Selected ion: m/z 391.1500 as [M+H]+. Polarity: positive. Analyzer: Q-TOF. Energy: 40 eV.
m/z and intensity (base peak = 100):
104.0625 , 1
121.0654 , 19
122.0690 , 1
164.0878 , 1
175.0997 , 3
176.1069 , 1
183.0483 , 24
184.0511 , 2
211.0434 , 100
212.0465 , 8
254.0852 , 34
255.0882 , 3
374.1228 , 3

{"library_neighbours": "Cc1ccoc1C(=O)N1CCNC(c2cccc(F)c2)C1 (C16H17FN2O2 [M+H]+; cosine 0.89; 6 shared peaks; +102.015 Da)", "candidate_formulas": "C13H23N6O6P (+2.7 ppm), C20H23FN2O3S (+3.5 ppm), C15H30Cl2FN2O2P (+5.4 ppm), C18H15FN10 (-9.7 ppm); 137 CHNOPSFCl formulas within 10 ppm", "formula": "C20H23FN2O3S", "smiles": "Cc1cc(S(C)(=O)=O)cc(C(=O)N2CCNCC2c2cccc(F)c2)c1C"}
